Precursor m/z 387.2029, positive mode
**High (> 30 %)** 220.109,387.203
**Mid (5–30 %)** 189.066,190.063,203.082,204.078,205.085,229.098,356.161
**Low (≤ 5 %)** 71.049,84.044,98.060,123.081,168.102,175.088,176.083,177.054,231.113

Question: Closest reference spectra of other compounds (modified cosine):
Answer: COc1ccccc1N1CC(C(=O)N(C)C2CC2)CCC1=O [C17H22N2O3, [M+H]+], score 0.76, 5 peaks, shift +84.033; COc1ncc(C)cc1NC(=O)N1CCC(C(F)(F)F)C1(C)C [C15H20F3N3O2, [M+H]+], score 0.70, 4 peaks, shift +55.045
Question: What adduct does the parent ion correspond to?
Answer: [M+H]+
Question: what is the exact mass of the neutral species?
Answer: 386.1954
Question: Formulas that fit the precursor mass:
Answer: C20H26N4O4 (+0.6 ppm), C13H23FN10O3 (+4.6 ppm), C15H32FN2O6P (-6.7 ppm), C15H24F2N8O2 (-8.8 ppm); 77 CHNOPSFCl formulas within 10 ppm
Question: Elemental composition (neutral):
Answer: C20H26N4O4
Question: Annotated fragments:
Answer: 356.161 C19H22N3O4+; 220.109 C11H14N3O2+; 204.078 C10H10N3O2+
Question: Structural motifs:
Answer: amide, lactam, pyridine
Question: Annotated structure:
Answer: Cc1noc2nc(C(C)C)cc(C(=O)NC3CCC(=O)NC3C3CCCO3)c12
Question: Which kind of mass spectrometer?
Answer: Bruker timsTOF Pro 2
Question: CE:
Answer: stepped 20/40/60 eV
Question: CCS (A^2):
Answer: 198.9
